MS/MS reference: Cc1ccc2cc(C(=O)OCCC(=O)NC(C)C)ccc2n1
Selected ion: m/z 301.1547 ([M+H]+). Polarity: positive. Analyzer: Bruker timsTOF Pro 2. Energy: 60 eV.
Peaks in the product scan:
188.071 999 C11H10NO2+
144.081 876 C10H10N+
142.066 391 C10H8N+
143.073 345 C10H9N+
128.050 295 C9H6N+
115.054 140
103.055 125
77.039 88 C6H5+
127.055 48 C10H7+
Collision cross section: 179.5
